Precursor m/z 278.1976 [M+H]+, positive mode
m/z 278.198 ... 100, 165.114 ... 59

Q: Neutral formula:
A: C14H23N5O
Q: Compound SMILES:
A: O=C(CN1CCC(c2ncn[nH]2)CC1)N1CCCCC1
Q: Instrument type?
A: Orbitrap ID-X
Q: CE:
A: NCE 20%
